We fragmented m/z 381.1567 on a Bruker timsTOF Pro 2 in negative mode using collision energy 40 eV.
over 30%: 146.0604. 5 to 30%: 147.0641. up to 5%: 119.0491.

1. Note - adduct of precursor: [M+HCOO]-
2. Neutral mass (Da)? 336.1586
3. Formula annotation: C19H20N4O2
4. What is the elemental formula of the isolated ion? C20H21N4O4-
5. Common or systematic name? 3-[(1-benzofuran-2-yl)methyl]-1-[1-(pyridin-2-yl)pyrrolidin-3-yl]urea
6. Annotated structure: O=C(NCc1cc2ccccc2o1)NC1CCN(c2ccccn2)C1
